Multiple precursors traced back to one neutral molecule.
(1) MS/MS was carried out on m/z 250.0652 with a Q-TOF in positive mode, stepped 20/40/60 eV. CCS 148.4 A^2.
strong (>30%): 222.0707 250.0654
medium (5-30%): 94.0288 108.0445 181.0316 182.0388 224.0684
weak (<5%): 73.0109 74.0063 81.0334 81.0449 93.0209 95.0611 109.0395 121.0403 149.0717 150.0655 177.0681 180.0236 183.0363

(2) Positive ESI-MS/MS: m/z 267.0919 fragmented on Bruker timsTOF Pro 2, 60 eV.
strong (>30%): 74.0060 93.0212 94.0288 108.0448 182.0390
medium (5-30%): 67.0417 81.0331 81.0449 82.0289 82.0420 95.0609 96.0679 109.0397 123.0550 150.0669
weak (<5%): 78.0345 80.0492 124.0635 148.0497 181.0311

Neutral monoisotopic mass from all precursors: 266.0845 from 250.0652 as [M+H-NH3]+; 266.0846 from 267.0919 as [M+H]+.
1. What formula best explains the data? C11H14N4O2S
2. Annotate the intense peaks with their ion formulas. from the [M+H-NH3]+ precursor, 222.0707 C10H12N3OS+, 182.0388 C7H8N3OS+, 180.0236 C7H6N3OS+
3. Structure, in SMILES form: CCC(Sc1nnc(-c2ccco2)n1C)C(N)=O
